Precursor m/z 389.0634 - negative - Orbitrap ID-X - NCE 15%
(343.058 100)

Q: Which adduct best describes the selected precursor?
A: [M+HCOO]-
Q: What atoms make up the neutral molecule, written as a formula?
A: C14H12ClF3N4O
Q: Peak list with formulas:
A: 343.058 C14H11ClF3N4O-
Q: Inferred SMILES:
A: O=C(Nc1ccc(Cl)cc1)c1cnn2c1NCCC2C(F)(F)F
Q: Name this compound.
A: N-(4-chlorophenyl)-7-(trifluoromethyl)-4H,5H,6H,7H-pyrazolo[1,5-a]pyrimidine-3-carboxamide
